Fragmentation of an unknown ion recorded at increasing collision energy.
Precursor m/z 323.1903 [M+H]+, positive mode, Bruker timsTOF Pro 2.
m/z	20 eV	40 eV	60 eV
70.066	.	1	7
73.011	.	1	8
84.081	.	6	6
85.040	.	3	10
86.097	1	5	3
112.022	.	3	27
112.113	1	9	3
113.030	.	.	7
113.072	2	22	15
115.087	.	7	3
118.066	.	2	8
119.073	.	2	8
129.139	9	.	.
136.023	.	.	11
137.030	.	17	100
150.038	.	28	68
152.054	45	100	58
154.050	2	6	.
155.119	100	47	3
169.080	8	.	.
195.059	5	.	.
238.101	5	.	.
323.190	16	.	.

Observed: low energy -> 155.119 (C8H15N2O+) base peak; high energy -> 137.030 (C7H7NS+) base peak.
FRAGMENTS	155.119 C8H15N2O+, 152.054 C8H10NS+, 150.038 C8H8NS+, 137.030 C7H7NS+, 136.023 C7H6NS+, 113.072 C5H9N2O+, 112.022 C5H6NS+, 85.040 C3H5N2O+
FORMULA	C16H26N4OS
SMILES	CCN(CCNC(=O)NC(c1ncc(C)s1)C1CC1)C1CC1
